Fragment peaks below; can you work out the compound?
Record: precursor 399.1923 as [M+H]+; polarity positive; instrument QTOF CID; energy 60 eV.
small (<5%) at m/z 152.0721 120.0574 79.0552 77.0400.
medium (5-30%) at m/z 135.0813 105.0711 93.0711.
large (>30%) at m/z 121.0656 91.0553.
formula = C22H26N2O5
smiles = CCN(CC(=O)Nc1ccc2c(c1)OCCO2)C(=O)CCc1ccccc1OC
